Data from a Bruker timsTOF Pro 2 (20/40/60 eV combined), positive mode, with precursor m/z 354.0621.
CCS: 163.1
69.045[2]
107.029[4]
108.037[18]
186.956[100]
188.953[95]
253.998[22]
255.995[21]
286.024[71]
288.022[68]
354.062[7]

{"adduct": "[M+H]+", "formula": "C15H17BrFN3O", "fragments": "286.024 C12H14BrFNO+; 253.998 C11H10BrFN+; 186.956 C7H5BrF+; 108.037 C7H5F+; 107.029 C7H4F+", "smiles": "COC1CC(c2ncc[nH]2)N(Cc2c(F)cccc2Br)C1"}
